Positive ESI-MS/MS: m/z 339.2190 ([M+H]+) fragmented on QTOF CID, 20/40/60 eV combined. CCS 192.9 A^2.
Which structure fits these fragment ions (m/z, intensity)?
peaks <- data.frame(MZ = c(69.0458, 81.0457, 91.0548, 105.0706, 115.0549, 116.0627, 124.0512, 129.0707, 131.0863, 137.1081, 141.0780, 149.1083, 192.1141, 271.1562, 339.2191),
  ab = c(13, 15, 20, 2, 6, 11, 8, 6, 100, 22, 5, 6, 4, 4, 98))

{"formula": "C20H26N4O", "smiles": "Cc1cccc2c1CCC2NC(=O)NCc1cnn(CC2CCC2)c1", "name": "1-{[1-(cyclobutylmethyl)-1H-pyrazol-4-yl]methyl}-3-(4-methyl-2,3-dihydro-1H-inden-1-yl)urea"}
